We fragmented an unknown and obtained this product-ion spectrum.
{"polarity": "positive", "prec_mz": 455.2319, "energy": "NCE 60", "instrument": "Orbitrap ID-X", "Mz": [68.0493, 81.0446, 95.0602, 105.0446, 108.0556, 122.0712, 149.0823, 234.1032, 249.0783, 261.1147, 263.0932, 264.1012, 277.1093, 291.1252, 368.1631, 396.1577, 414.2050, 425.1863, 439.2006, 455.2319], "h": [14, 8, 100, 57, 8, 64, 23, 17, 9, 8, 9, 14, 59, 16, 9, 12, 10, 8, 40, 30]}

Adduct [M+H]+ -> M = 455.2319 - 1.0073 = 454.2246 Da
Even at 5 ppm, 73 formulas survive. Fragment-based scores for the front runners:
C23H31N6O2P 0.0 ppm, 100%
C24H31ClN6O -0.4 ppm, 100%
C14H31FN10O4S +2.6 ppm, 97%
C25H26N8O +3.7 ppm, 100%
Rather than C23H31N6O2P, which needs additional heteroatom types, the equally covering C25H26N8O is selected (+3.7 ppm, RDBE 17).
Major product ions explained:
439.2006 C24H23N8O+, loss of CH4
396.1577 C22H18N7O+, loss of C3H9N
368.1631 C21H18N7+, loss of C4H9NO
291.1252 C17H15N4O+, loss of C8H12N4
277.1093 C16H13N4O+, loss of C9H14N4
263.0932 C15H11N4O+, loss of C10H16N4
149.0823 C7H9N4+, loss of C18H18N4O
Give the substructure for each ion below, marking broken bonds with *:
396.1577 *C(=O)c1ccc(-n2nc(*)c3c(-n4cnc(-c5cnn(C)c5)c4)ccnc32)c(CC)c1
368.1631 *c1ccc(-n2nc(*)c3c(-n4cnc(-c5cnn(C)c5)c4)ccnc32)c(CC)c1
277.1093 *c1cc(C(N)=O)ccc1-n1nc(C(C)C)c2c(*)ccnc21
263.0932 *c1ccnc2c1c(*)nn2-c1ccc(C(N)=O)cc1CC
Annotation: CCc1cc(C(N)=O)ccc1-n1nc(C(C)C)c2c(-n3cnc(-c4cnn(C)c4)c3)ccnc21, C25H26N8O
